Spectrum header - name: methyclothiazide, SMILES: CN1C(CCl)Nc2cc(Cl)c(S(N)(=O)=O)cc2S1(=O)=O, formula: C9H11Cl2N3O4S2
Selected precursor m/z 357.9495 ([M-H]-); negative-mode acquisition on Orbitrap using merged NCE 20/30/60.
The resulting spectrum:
Mz: 77.9651 intensity: 9 assignment: NO2S-
Mz: 158.0719 intensity: 10
Mz: 164.0141 intensity: 9
Mz: 189.9737 intensity: 5 assignment: C6H5ClNO2S-
Mz: 194.0484 intensity: 22
Mz: 208.0179 intensity: 7 assignment: C8H6N3O2S-
Mz: 222.0334 intensity: 12 assignment: C9H8N3O2S-
Mz: 258.0098 intensity: 28 assignment: C9H9ClN3O2S-
Mz: 321.9713 intensity: 100 assignment: C9H9ClN3O4S2-
Mz: 357.9473 intensity: 16 assignment: C9H10Cl2N3O4S2-
